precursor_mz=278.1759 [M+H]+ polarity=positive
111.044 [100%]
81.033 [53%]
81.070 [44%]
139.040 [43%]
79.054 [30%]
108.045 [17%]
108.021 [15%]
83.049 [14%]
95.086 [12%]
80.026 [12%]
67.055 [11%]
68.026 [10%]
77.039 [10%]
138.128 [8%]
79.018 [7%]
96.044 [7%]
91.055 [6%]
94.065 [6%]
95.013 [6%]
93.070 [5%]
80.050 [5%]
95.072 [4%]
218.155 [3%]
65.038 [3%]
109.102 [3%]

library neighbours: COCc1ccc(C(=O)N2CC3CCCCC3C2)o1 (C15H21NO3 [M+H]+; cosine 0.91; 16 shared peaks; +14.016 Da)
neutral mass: 277.1678
formula: C16H23NO3
name: 2-[5-(methoxymethyl)furan-2-carbonyl]-2-azaspiro[4.5]decane
smiles: COCc1ccc(C(=O)N2CCC3(CCCCC3)C2)o1
instrument: Bruker timsTOF Pro 2
collision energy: 60 eV
ccs: 168.5
